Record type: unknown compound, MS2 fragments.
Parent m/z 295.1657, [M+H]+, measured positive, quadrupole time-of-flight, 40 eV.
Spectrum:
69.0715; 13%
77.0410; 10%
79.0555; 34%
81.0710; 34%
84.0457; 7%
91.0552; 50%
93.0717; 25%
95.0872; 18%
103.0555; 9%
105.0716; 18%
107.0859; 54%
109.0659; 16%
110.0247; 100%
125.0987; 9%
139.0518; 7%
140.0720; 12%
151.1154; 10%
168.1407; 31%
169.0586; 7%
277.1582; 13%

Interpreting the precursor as [M+H]+ gives M = 295.1657 - 1.0073, i.e. 294.1584 Da.
10 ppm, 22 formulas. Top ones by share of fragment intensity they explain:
C15H22N2O4 +1.6 ppm, 94%
C13H19FN6O -6.8 ppm, 96%
C13H21F3N2O2 +9.9 ppm, 61%
Rather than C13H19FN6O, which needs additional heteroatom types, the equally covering C15H22N2O4 is selected (+1.6 ppm, RDBE 6).
Major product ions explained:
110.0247 C5H4NO2+, loss of C10H19NO2
107.0859 C8H11+, loss of C7H12N2O4
91.0552 C7H7+, loss of C8H16N2O4
81.0710 C6H9+, loss of C9H14N2O4
79.0555 C6H7+, loss of C9H16N2O4
Rough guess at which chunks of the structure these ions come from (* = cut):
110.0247 *C(=O)c1nocc1C
Verdict: Cc1conc1C(=O)N1CC2(CCOCC2)CCC1CO (formula C15H22N2O4).
